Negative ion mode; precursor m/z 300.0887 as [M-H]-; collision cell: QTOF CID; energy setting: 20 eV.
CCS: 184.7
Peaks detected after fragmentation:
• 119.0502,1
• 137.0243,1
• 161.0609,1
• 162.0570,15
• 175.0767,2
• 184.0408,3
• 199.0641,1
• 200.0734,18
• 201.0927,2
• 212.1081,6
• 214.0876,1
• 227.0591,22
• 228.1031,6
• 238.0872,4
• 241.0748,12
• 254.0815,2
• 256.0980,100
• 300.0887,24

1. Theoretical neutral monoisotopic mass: 301.0950
2. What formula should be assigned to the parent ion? C16H14NO5-
3. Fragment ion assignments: 256.0980 C15H14NO3-; 227.0591 C13H9NO3-; 200.0734 C12H10NO2-
4. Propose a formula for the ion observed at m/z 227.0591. C13H9NO3-
5. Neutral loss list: CO2 (carbon dioxide) to 256.0980
6. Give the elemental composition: C16H15NO5
7. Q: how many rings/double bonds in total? 10
8. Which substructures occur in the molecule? carboxylic acid, amide, benzene ring, furan
9. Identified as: 5-{[(2,3-dihydro-1-benzofuran-5-yl)formamido]methyl}-2-methylfuran-3-carboxylic acid
10. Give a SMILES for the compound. Cc1oc(CNC(=O)c2ccc3c(c2)CCO3)cc1C(=O)O
